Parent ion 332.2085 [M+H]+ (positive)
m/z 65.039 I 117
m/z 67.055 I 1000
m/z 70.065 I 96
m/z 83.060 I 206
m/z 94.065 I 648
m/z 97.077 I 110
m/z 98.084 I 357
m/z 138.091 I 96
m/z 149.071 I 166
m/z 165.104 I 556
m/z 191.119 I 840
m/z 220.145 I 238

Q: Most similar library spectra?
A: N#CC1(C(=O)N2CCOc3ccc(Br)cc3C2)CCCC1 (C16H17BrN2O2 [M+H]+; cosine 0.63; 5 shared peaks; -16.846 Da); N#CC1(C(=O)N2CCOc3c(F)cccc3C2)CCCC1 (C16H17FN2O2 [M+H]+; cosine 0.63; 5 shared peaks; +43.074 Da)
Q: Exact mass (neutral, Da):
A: 331.2008
Q: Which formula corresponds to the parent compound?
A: C17H25N5O2
Q: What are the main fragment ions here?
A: 220.145 C12H18N3O+, 191.119 C11H15N2O+, 165.104 C9H13N2O+, 149.071 C8H9N2O+, 98.084 C5H10N2+, 94.065 C6H8N+, 83.060 C4H7N2+, 67.055 C5H7+
Q: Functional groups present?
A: amide, tertiary amine, nitrile, piperazine
Q: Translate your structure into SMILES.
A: CC(C)c1noc(CN2CCN(C(=O)C3(C#N)CCCC3)CC2)n1
Q: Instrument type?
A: Bruker timsTOF Pro 2
Q: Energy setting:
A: 60 eV
Q: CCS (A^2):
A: 188.6
